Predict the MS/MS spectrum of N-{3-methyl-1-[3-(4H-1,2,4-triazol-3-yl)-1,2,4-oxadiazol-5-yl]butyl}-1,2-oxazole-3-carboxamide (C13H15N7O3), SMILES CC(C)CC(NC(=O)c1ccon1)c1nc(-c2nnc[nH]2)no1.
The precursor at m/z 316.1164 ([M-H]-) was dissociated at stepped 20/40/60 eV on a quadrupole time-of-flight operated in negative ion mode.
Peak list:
# Peak m/z	Height [%]
108.0320	100.0
261.1116	6.2
247.0955	5.5
233.1161	5.0
80.0257	2.8
66.0096	2.7
Ion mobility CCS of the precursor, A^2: 240.6
